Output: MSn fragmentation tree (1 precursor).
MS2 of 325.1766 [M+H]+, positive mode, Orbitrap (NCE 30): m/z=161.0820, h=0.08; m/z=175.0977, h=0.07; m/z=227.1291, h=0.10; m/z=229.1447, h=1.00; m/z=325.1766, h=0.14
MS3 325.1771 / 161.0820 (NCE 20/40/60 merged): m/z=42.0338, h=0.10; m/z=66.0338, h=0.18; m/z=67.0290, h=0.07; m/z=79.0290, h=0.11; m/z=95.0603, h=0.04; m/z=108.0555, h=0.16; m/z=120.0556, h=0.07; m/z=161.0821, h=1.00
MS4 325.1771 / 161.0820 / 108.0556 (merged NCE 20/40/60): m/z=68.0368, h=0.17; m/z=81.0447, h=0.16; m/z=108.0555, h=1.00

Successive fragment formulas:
C17H21N6O+, minus C9H12N2O gives C8H9N4+, minus C3H3N gives C5H6N3+
FORMULA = C17H20N6O
SMILES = Cc1cc(N2CCCC(COc3ncccn3)C2)n2nccc2n1
